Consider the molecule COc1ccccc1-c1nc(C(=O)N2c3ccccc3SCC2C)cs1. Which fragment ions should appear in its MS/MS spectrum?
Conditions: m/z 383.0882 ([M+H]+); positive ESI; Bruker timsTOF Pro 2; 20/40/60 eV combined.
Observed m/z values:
91.055 / 5
104.051 / 2
116.050 / 2
119.050 / 4
133.053 / 4
137.006 / 5
146.061 / 6
163.022 / 3
175.010 / 7
190.033 / 16
203.005 / 5
218.028 / 100
236.039 / 7
383.089 / 49
CCS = 187.8
